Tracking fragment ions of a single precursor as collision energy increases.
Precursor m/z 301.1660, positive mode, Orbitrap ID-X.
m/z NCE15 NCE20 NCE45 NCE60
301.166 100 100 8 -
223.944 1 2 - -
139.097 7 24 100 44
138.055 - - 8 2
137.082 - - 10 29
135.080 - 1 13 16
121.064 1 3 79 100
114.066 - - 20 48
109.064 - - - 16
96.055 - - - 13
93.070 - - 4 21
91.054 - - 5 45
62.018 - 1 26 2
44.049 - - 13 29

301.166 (C16H21N4O2+) dominates at low energy and 121.064 (C8H9O+) at high energy.
Question: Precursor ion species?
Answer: [M+H]+
Question: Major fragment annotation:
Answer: 139.097 C6H11N4+, 137.082 C6H9N4+, 135.080 C9H11O+, 121.064 C8H9O+, 109.064 C7H9O+, 96.055 C4H6N3+, 93.070 C7H9+, 91.054 C7H7+
Question: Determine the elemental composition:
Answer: C16H20N4O2
Question: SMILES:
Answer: C(Cc1ccccc1OC)C(=O)N1CCn2c(C)nnc2C1
